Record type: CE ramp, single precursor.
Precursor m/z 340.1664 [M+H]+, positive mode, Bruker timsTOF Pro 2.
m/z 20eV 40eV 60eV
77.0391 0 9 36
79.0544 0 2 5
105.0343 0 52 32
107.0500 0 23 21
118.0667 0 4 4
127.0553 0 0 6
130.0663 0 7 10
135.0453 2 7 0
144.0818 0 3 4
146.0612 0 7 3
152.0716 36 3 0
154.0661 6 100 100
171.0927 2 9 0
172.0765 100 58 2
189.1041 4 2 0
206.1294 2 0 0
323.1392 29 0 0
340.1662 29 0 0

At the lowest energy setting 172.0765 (C11H10NO+) is the base peak; at the highest, 154.0661 (C11H8N+) is.
Q: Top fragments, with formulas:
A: 323.1392 C19H19N2O3+; 172.0765 C11H10NO+; 154.0661 C11H8N+; 152.0716 C8H10NO2+; 130.0663 C9H8N+; 107.0500 C7H7O+; 105.0343 C7H5O+; 77.0391 C6H5+
Q: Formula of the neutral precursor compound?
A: C19H21N3O3
Q: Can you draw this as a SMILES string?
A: NC(=O)c1ccccc1N1CCC(NC(=O)Cc2ccccc2O)C1
Q: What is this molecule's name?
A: 2-{3-[2-(2-hydroxyphenyl)acetamido]pyrrolidin-1-yl}benzamide
